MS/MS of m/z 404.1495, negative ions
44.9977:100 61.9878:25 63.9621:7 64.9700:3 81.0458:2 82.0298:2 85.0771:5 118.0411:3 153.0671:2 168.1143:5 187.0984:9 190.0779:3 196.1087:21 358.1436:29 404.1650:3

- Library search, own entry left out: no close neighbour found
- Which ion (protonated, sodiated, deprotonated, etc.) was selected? [M+HCOO]-
- Computed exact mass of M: 359.1515
- Which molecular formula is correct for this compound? C15H25N3O5S
- For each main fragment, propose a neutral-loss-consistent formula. 358.1436 C15H24N3O5S-, 196.1087 C9H14N3O2-, 168.1143 C8H14N3O-, 85.0771 C4H9N2-, 63.9621 O2S-
- Losses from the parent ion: CH2O2 (formic acid from the adduct) to 358.1436
- Structure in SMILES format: O=C(NC1CC1)C(=O)N1CCN(S(=O)(=O)CC2CCCCO2)CC1
- Instrument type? Orbitrap ID-X, MSn scans merged into one pseudo-MS2
- Which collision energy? merged NCE 15/20/40/60
